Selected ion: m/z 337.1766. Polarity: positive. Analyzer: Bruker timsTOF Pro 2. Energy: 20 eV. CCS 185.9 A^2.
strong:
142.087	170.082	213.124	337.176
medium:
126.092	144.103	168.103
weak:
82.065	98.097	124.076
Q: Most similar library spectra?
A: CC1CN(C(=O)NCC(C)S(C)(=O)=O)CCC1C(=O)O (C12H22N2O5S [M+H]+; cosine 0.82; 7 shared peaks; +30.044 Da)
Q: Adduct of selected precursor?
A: [M+H]+
Q: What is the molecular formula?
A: C17H24N2O5
Q: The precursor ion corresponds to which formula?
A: C17H25N2O5+
Q: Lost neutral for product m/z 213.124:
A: C7H8O2
Q: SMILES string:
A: c1cc(OC)ccc1OCCNC(=O)N1CCC(C)(C(=O)O)CC1
Q: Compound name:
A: 1-{[2-(4-methoxyphenoxy)ethyl]carbamoyl}-4-methylpiperidine-4-carboxylic acid
